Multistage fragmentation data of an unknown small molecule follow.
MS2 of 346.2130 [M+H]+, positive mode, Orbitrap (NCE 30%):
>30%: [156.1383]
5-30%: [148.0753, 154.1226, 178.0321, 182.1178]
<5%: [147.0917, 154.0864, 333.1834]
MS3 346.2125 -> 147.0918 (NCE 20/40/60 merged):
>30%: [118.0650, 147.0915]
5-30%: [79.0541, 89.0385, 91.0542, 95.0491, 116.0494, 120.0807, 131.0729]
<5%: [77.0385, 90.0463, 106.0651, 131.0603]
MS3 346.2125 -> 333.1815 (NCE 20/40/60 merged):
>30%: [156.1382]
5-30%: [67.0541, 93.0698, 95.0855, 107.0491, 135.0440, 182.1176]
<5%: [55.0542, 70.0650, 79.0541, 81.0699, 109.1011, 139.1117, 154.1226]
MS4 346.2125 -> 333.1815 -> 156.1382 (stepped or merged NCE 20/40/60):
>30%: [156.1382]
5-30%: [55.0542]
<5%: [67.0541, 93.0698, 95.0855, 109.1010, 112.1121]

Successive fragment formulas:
C19H28N3O3+ -(C10H17NO3)-> C9H11N2+
FORMULA	C19H27N3O3
SMILES	C1CC(C2CCN(C(=O)NCc3ccc(C(=O)NC)cc3)C2)CCO1
